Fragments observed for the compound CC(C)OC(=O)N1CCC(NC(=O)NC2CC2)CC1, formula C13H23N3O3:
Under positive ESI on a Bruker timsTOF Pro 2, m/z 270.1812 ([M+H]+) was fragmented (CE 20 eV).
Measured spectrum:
127.088 (100.0) (C6H11N2O+); 145.098 (59.5) (C6H13N2O2+); 128.071 (30.4) (C6H10NO2+); 228.135 (18.0) (C10H18N3O3+); 84.081 (16.0) (C5H10N+); 187.145 (11.6) (C9H19N2O2+); 210.124 (9.9) (C10H16N3O2+); 171.077 (8.9) (C7H11N2O3+); 101.108 (6.0) (C5H13N2+); 170.118 (4.5) (C9H16NO2+); 184.147 (3.3) (C9H18N3O+); 270.179 (2.3)
